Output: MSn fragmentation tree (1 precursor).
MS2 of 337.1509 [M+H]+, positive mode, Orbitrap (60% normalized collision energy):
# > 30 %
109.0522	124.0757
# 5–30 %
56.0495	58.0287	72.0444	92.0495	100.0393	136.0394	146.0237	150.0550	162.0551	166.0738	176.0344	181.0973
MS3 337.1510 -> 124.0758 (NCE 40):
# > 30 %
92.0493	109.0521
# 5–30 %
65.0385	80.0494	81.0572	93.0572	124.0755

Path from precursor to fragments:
C15H21N4O5+ -(C8H11N3O4)-> C7H10NO+
1. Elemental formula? C15H20N4O5
2. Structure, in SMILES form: CNC(=O)c1ccc(OC)c(NC(=O)CNC(=O)CNC(C)=O)c1
